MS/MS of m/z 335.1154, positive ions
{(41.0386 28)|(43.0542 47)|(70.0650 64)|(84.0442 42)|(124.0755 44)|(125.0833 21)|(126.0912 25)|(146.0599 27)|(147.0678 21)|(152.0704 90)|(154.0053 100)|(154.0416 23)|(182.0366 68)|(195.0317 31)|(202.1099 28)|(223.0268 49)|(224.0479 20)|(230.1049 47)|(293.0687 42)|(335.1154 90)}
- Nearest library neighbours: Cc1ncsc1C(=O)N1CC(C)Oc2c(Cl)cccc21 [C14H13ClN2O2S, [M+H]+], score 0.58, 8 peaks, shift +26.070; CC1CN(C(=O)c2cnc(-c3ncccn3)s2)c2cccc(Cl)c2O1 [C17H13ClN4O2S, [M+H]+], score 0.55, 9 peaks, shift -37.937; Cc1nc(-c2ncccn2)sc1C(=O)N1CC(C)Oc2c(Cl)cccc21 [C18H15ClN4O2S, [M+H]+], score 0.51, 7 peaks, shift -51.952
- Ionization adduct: [M+H]+
- Formula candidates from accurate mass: C17H19ClN2O3 (-0.9 ppm), C14H22O7S (-1.5 ppm), C10H19ClN8OS (-2.9 ppm), C12H22ClF3N2OS (-3.7 ppm); 36 CHNOPSFCl formulas within 5 ppm
- Empirical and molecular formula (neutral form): C17H19ClN2O3
- What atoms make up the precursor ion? C17H20ClN2O3+
- What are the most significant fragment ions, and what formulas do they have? 230.1049 C13H14N2O2+, 223.0268 C10H8ClN2O2+, 182.0366 C9H9ClNO+, 154.0053 C7H5ClNO+, 152.0704 C8H10NO2+
- Structure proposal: c1cc(Cl)c2c(c1)N(C(=O)c1oc(C(C)C)nc1C)CC(C)O2
- Instrument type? Orbitrap ID-X
- Collision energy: NCE 45%
